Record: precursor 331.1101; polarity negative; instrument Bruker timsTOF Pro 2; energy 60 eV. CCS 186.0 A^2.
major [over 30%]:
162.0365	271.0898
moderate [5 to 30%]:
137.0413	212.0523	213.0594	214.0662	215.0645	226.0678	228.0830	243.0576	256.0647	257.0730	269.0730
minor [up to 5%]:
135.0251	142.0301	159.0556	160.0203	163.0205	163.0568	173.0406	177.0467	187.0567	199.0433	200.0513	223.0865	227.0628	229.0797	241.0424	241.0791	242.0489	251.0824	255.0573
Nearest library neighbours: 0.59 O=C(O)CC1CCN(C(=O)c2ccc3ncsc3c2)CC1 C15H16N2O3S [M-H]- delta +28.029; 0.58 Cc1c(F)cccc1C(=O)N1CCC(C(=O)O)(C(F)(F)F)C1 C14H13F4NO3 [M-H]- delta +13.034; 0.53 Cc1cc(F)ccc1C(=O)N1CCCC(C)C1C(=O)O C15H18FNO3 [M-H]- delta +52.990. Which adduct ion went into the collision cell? [M-H]-. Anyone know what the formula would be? C17H17FN2O4. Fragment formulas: 271.0898 C15H12FN2O2-; 269.0730 C15H10FN2O2-; 257.0730 C14H10FN2O2-; 243.0576 C13H8FN2O2-; 228.0830 C14H11FNO-; 226.0678 C14H9FNO-; 215.0645 C12H8FN2O-; 137.0413 C8H6FO-. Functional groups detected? carboxylic acid, methoxy, benzene ring, pyrimidine, aryl fluoride. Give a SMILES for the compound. c1(C)nc(C=Cc2ccc(OC)c(F)c2)[nH]c(=O)c1CCC(=O)O.
